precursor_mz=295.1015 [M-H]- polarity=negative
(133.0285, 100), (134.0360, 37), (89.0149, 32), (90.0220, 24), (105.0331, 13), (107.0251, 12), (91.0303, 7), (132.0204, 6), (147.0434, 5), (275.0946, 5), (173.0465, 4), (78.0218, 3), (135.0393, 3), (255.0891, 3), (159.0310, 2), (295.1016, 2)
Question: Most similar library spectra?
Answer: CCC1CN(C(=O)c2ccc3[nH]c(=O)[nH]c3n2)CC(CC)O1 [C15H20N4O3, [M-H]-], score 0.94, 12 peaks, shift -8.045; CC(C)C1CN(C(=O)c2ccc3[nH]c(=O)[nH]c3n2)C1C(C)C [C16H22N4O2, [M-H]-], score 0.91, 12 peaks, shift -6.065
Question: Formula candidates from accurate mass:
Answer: C13H14F2N4O2 (+1.0 ppm), C16H21FS2 (+6.4 ppm), C7H16F4N4O4 (-6.7 ppm); 33 CHNOPSFCl formulas within 10 ppm
Question: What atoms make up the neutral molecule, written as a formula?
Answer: C13H14F2N4O2
Question: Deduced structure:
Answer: O=C(c1ccc2[nH]c(=O)[nH]c2n1)N1CCC(C(F)F)CC1
Question: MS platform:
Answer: Bruker timsTOF Pro 2
Question: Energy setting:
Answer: 60 eV
Question: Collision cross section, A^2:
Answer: 169.3
